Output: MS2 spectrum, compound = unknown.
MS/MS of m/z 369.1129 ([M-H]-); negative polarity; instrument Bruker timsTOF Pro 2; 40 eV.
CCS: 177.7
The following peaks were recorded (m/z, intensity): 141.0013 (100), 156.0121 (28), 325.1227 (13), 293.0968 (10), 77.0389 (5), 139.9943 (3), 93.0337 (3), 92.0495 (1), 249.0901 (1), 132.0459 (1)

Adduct [M-H]- -> M = 369.1129 + 1.0073 = 370.1202 Da
My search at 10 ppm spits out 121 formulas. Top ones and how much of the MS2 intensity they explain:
C14H16F2N6O4 +0.2 ppm, 100%
C16H22N2O6S +0.9 ppm, 100%
C17H18N6O2S -2.8 ppm, 100%
The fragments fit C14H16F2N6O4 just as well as C16H22N2O6S, but the true formula is C16H22N2O6S (+0.9 ppm, RDBE 7).
Fragments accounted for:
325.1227 C15H21N2O4S-, loss of carbon dioxide (CO2)
293.0968 C14H17N2O3S-, loss of C2H4O3
156.0121 C6H6NO2S-, loss of C10H15NO4
141.0013 C6H5O2S-, loss of C10H16N2O4
139.9943 C6H4O2S-, loss of C10H17N2O4
77.0389 C6H5-, loss of C10H16N2O6S
Each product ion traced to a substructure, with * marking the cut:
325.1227 *c1ccc(S(=O)(=O)NCC(=O)N2CCCC(COC)C2)cc1
293.0968 *CC1CCCN(C(=O)CNS(=O)(=O)c2ccc(*)cc2)C1
156.0121 *NS(=O)(=O)c1ccc(*)cc1
141.0013 *c1ccc(S(*)(=O)=O)cc1
What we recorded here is 4-({2-[3-(methoxymethyl)piperidin-1-yl]-2-oxoethyl}sulfamoyl)benzoic acid, with formula C16H22N2O6S and SMILES COCC1CCCN(C(=O)CNS(=O)(=O)c2ccc(C(=O)O)cc2)C1.
